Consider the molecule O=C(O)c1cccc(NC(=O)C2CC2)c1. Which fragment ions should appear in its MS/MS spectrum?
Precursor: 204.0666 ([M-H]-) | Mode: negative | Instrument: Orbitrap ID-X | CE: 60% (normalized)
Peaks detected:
84.045 100
41.998 36
92.050 19
44.998 12
